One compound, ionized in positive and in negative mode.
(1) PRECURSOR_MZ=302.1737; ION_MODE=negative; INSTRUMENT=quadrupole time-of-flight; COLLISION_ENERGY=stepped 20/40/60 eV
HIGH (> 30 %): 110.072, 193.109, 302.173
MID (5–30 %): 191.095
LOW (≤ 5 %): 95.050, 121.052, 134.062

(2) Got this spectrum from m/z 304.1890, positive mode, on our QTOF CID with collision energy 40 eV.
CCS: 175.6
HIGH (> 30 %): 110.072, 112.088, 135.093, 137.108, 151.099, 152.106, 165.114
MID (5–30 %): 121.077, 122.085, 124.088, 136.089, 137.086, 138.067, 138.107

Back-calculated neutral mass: 303.1810 from 302.1737 as [M-H]-, 303.1817 from 304.1890 as [M+H]+.
Q: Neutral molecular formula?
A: C14H21N7O
Q: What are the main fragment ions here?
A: from the [M-H]- precursor, 193.109 C9H13N4O-; 191.095 C9H11N4O-; 121.052 C5H5N4-; 110.072 C5H8N3-
Q: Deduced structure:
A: CCc1nnc2n1CCN(CC(=O)Nc1cc(C)nn1C)C2
